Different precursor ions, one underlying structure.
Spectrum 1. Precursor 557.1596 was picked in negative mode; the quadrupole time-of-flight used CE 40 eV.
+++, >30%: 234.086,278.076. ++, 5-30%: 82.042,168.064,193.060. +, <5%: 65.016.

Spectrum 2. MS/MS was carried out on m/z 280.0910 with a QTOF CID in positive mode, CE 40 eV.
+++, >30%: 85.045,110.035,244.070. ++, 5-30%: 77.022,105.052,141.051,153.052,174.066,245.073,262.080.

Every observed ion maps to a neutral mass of 279.0834 from 557.1596 as [2M-H]-, 279.0837 from 280.0910 as [M+H]+.
Formula	C10H12F3N3O3
Fragments	from the [2M-H]- precursor, 278.076 C10H11F3N3O3-; 234.086 C9H11F3N3O-; 168.064 C6H9F3NO-; 82.042 C3H4N3-
Smiles	CC(C)(CC(=O)Nc1cc(C(=O)O)[nH]n1)C(F)(F)F
